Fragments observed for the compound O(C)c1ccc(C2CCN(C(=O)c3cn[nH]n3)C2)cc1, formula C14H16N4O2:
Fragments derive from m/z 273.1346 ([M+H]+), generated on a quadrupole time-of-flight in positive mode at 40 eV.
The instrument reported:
5-30%: [131.0492 [C9H7O+] 128.0619 [C10H8+] 144.0573 129.0702 [C10H9+] 107.0490 [C7H7O+] 105.0707 [C8H9+] 130.0768 [C10H10+] 145.0633 [C10H9O+] 127.0539 [C10H7+] 133.0657 [C9H9O+] 119.0497 [C8H7O+] 131.0855 [C10H11+] 70.0648 [C4H8N+] 159.0801 [C11H11O+] 77.0379 [C6H5+]]
>30%: [96.0196 [C3H2N3O+] 121.0653 [C8H9O+] 146.0725 91.0543 [C7H7+] 161.0960 [C11H13O+]]
